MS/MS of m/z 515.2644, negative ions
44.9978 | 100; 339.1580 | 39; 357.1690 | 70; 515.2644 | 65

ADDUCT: [M+HCOO]-
CANDIDATE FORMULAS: C18H36F2N6O6 (-0.5 ppm), C16H39ClN10O2S (-1.0 ppm), C28H38O6 (-1.4 ppm), C17H31F5N10 (+1.8 ppm), C22H36F2N6OS (+4.8 ppm); 61 CHNOPSFCl formulas within 5 ppm
FORMULA: C28H38O6
FRAGMENTS: 357.1690 C21H25O5-, 339.1580 C21H23O4-, 44.9978 CHO2-
GROUPS: ketone; alcohol; steroid-type tetracycle
SMILES: CC12C=CC(=O)C=C1CCC1C2C(O)CC2(C)C1CC1OC(C3CCCCC3)OC12C(=O)CO
NAME: Desisobutyrylciclesonide
INSTRUMENT: Orbitrap ID-X
COLLISION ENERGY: NCE 15/20/30/60 merged
